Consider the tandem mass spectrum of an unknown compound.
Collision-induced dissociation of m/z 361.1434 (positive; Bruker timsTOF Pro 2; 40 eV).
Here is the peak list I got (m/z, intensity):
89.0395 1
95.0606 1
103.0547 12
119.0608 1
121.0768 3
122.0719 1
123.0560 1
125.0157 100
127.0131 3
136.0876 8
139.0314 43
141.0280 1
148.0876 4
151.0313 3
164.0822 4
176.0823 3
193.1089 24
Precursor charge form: [M+H]+
Suggest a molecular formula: C18H21ClN4O2
Give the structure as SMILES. Cc1c(-c2cc(CNC(CCO)c3ccc(Cl)cc3)on2)cnn1C
